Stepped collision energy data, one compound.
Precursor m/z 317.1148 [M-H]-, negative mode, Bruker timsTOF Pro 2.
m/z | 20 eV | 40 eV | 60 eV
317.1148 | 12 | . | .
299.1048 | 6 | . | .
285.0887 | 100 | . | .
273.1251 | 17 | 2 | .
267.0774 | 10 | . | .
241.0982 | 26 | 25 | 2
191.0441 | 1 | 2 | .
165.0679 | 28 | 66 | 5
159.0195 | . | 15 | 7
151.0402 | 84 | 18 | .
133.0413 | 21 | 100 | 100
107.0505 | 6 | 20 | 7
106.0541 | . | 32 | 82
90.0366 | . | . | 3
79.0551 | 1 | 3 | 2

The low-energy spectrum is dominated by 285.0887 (C15H13N2O4-), the high-energy spectrum by 133.0413 (C7H5N2O-).
FRAGMENTS	285.0887 C15H13N2O4-; 273.1251 C15H17N2O3-; 241.0982 C14H13N2O2-; 165.0679 C8H9N2O2-; 159.0195 C8H3N2O2-; 151.0402 C8H7O3-; 133.0413 C7H5N2O-; 107.0505 C7H7O-
FORMULA	C16H18N2O5
SMILES	COC(=O)Nc1cccc(NC(=O)C2CC=CCC2C(=O)O)c1
NAME	6-({3-[(methoxycarbonyl)amino]phenyl}carbamoyl)cyclohex-3-ene-1-carboxylic acid
